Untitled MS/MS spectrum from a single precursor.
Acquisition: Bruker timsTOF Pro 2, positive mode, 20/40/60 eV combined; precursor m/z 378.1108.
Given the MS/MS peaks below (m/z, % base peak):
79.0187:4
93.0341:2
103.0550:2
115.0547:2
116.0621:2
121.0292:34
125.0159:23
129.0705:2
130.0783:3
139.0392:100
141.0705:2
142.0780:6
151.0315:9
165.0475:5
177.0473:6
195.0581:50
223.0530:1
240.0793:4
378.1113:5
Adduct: [M+H]+
Formula: C19H20ClNO5
Smiles: Cc1oc(CNC(=O)C2(c3ccccc3Cl)CCOCC2)cc1C(=O)O
